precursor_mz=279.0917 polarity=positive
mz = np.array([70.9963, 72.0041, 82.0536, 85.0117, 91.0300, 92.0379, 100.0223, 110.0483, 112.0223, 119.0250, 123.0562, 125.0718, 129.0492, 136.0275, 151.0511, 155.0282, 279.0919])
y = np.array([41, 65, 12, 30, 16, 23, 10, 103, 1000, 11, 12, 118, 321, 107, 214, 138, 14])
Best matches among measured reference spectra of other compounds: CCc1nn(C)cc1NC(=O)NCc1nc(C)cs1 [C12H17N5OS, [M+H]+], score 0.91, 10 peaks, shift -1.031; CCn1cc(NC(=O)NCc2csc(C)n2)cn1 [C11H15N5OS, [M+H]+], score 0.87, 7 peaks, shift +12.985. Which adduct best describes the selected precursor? [M+H]+. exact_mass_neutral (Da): 278.0837. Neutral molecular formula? C12H14N4O2S. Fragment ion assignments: 151.0511 C7H7N2O2+, 129.0492 C5H9N2S+, 112.0223 C5H6NS+. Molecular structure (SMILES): COc1ncccc1NC(=O)NCc1nc(C)cs1. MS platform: Bruker timsTOF Pro 2. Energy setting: 20/40/60 eV combined. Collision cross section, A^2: 163.9.
